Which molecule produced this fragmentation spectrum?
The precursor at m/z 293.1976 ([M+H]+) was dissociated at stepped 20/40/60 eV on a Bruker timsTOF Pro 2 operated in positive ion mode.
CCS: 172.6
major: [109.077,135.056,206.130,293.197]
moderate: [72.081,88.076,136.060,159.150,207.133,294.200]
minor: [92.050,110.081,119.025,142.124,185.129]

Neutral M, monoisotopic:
292.1899
Which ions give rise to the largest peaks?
206.130 C11H16N3O+, 135.056 C7H7N2O+, 109.077 C6H9N2+
Annotated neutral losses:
C4H9NO (morpholine) to 206.130
Provide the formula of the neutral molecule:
C15H24N4O2
Molecular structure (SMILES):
Cc1cc(NC(=O)NCC(C)(C)N2CCOCC2)ccn1
